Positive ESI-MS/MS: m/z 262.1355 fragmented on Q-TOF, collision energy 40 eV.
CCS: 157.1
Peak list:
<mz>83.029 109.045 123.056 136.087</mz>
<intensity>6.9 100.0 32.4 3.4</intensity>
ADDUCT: [M+H]+
FORMULA: C14H16FN3O
SMILES: Cc1c(C(=O)N(C)Cc2ccccc2F)cnn1C
